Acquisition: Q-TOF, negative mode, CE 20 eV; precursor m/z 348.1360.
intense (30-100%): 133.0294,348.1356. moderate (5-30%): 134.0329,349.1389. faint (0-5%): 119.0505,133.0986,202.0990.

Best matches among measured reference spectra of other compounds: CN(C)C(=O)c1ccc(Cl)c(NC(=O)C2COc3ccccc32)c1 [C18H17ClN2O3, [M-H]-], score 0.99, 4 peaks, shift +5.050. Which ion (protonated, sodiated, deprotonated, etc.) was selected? [M-H]-. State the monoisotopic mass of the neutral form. 349.1426. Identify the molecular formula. C20H19N3O3. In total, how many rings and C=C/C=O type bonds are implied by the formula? 13. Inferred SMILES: COc1ccc(Cn2nccc2NC(=O)C2COc3ccccc32)cc1. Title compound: N-{1-[(4-methoxyphenyl)methyl]-1H-pyrazol-5-yl}-2,3-dihydro-1-benzofuran-3-carboxamide.
